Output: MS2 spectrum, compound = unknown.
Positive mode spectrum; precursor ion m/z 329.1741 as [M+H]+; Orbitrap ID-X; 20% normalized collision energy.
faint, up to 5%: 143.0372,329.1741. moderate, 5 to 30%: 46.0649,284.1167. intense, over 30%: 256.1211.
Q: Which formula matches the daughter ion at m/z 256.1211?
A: C12H19ClN3O+
Q: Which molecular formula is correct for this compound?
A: C15H25ClN4O2
Q: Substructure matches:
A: amide, pyrazole, aryl chloride
Q: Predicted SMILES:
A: Cc1nn(CC(=O)NC(CC(C)C)C(=O)N(C)C)c(C)c1Cl
